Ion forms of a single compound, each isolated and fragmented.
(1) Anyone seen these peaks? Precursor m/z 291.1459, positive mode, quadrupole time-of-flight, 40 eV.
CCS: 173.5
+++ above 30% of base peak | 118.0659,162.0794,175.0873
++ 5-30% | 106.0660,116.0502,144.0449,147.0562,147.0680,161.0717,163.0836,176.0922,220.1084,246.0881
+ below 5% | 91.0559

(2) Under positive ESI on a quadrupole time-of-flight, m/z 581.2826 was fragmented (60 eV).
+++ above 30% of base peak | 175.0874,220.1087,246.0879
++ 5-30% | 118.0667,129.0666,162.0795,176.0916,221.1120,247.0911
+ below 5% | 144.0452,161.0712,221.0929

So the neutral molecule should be 290.1386 from 291.1459 as [M+H]+, 290.1377 from 581.2826 as [2M+H]+.
Formula	C14H18N4O3
Fragments	from the [M+H]+ precursor, 175.0873 C10H11N2O+; 162.0794 C9H10N2O+; 161.0717 C9H9N2O+; 144.0449 C9H6NO+; 118.0659 C8H8N+
Smiles	CCNC(=O)NC(=O)CNc1cccc2c1CN(C)C2=O
Name	3-ethyl-1-{2-[(2-methyl-1-oxo-2,3-dihydro-1H-isoindol-4-yl)amino]acetyl}urea
